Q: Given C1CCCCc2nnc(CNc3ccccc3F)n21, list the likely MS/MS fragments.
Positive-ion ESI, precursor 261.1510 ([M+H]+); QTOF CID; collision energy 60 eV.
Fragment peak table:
- 77.039 | 98
- 79.055 | 5
- 82.041 | 18
- 83.048 | 96
- 96.056 | 100
- 109.064 | 5
- 110.072 | 9
- 122.072 | 41
- 124.056 | 79
- 136.087 | 11
- 138.103 | 33
- 150.103 | 15
CCS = 159.1
